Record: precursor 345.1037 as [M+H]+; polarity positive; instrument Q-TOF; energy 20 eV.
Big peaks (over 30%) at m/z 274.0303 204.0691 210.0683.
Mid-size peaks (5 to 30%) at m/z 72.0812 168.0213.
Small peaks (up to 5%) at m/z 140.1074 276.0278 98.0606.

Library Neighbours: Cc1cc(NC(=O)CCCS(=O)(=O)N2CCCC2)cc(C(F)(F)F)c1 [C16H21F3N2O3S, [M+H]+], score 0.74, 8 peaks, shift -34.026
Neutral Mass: 344.0961
Formula: C15H21ClN2O3S
Precursor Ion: C15H22ClN2O3S+
Fragments: 274.0303 C11H13ClNO3S+, 210.0683 C11H13ClNO+, 204.0691 C8H14NO3S+, 168.0213 C8H7ClNO+, 72.0812 C4H10N+
Smiles: Cc1ccc(Cl)c(NC(=O)CCCS(=O)(=O)N2CCCC2)c1
